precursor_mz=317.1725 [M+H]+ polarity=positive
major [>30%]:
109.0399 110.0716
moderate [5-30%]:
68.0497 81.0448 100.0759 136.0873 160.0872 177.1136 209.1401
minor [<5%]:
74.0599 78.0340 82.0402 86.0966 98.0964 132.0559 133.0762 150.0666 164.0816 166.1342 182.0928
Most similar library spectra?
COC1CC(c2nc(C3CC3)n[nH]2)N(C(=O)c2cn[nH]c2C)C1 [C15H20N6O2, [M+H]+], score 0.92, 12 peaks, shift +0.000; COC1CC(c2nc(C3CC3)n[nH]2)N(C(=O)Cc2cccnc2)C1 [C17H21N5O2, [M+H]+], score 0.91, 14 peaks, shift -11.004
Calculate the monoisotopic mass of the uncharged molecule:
316.1648
Elemental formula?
C15H20N6O2
Molecular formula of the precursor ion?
C15H21N6O2+
Compound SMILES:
COC1CC(c2nc(C3CC3)n[nH]2)N(C(=O)c2c[nH]c(C)n2)C1
Instrument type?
Bruker timsTOF Pro 2
Energy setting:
40 eV
CCS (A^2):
176.7
